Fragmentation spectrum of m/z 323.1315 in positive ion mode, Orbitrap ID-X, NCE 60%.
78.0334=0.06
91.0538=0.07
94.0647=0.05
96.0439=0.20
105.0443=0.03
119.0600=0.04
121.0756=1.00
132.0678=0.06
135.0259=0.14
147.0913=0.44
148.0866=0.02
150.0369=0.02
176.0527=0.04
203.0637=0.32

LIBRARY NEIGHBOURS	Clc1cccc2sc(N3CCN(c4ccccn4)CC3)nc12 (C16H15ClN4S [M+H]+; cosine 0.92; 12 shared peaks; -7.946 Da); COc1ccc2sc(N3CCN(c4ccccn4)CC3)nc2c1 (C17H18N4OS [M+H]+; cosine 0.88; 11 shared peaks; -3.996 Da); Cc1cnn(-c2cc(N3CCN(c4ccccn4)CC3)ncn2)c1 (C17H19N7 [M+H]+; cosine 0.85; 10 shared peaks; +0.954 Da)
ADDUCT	[M+H]+
FORMULA	C18H18N4S
FRAGMENTS	203.0637 C11H11N2S+, 147.0913 C9H11N2+, 132.0678 C8H8N2+, 121.0756 C7H9N2+, 119.0600 C7H7N2+, 78.0334 C5H4N+
SMILES	c1ccc(-c2csc(N3CCN(c4ccccn4)CC3)n2)cc1
